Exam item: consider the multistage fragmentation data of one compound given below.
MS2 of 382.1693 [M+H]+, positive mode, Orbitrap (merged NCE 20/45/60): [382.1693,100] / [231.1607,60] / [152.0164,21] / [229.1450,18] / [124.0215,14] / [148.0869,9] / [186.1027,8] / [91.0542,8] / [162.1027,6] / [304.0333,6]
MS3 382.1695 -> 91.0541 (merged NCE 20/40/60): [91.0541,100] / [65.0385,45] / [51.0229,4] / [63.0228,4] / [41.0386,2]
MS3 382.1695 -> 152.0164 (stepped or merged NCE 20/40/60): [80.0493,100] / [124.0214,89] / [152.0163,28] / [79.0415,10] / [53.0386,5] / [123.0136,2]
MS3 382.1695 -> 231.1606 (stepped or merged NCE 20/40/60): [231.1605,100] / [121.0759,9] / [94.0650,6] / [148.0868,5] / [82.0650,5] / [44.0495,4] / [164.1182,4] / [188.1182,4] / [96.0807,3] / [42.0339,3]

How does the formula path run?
C20H24N5OS+ -(C13H18N4)-> C7H6NOS+
C20H24N5OS+ -(C7H5NOS)-> C13H19N4+
formula	C20H23N5OS
smiles	N1(C(=O)CSc2ccncc2)CC2CN(c3ccc(C4CC4)nn3)CC2C1
